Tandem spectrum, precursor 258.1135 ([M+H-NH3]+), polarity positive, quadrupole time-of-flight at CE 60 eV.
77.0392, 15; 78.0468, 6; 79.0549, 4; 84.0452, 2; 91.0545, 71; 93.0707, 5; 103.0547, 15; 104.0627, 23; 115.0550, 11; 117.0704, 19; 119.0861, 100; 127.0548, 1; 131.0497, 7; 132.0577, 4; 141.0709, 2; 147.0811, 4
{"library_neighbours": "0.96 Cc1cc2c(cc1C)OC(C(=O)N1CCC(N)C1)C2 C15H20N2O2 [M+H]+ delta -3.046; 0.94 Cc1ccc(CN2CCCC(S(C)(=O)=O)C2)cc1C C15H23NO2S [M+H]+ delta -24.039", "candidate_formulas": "C10H21F3N2OS (+0.4 ppm), C15H18N2O3 (+3.8 ppm), C13H15FN6 (-5.3 ppm), C10H18F4N2O2 (+8.5 ppm); 19 CHNOPSFCl formulas within 10 ppm", "formula": "C15H18N2O3", "smiles": "N(C(=O)C1COc2cc(C)c(C)cc21)C1(C(N)=O)CC1"}
